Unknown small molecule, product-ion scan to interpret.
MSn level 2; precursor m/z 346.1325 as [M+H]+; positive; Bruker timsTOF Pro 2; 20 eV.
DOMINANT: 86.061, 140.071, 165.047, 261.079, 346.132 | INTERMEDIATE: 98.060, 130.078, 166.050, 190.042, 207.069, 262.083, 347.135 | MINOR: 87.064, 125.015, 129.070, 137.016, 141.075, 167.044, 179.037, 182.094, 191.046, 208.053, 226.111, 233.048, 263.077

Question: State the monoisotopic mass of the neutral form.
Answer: 345.1244
Question: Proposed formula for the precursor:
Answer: C18H21ClN3O2+
Question: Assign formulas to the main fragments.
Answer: 261.079 C14H14ClN2O+, 165.047 C10H10Cl+, 86.061 C4H8NO+
Question: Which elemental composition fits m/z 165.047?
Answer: C10H10Cl+
Question: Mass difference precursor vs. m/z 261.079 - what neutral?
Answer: C4H7NO
Question: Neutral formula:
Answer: C18H20ClN3O2
Question: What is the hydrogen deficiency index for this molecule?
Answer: 10
Question: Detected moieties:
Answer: lactam; benzene ring; aryl chloride
Question: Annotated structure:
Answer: O=C1CCCN1CCc1nc(C2(c3cccc(Cl)c3)CCC2)no1
